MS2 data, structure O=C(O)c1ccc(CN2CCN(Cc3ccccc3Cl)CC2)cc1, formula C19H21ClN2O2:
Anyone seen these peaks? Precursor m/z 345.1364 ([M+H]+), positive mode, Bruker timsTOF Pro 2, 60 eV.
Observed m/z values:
77.0391/5 <C6H5+>
89.0392/11 <C7H5+>
90.0467/4 <C7H6+>
99.0001/7
107.0497/36 <C7H7O+>
125.0156/100 <C7H6Cl+>
135.0445/46 <C8H7O2+>
178.0870/7 <C10H12NO2+>
